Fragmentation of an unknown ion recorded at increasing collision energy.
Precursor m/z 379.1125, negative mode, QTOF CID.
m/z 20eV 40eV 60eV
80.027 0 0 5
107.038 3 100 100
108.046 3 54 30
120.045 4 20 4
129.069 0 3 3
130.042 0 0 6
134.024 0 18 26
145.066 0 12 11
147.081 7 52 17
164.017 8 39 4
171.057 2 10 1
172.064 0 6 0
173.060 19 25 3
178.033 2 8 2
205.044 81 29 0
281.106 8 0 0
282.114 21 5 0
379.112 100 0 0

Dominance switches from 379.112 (C21H19N2O3S-) to 107.038 (C6H5NO-) across the collision energy range.
Fragmented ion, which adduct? [M-H]-
Peak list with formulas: 282.114 C17H16NO3-, 205.044 C10H9N2OS-, 173.060 C11H9O2-, 147.081 C10H11O-, 145.066 C10H9O-, 134.024 C7H4NO2-, 120.045 C7H6NO-, 108.046 C6H6NO-
Determine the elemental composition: C21H20N2O3S
Q: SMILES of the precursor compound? N(C(=O)CC1CCOc2ccccc21)c1cccc(OCc2cscn2)c1
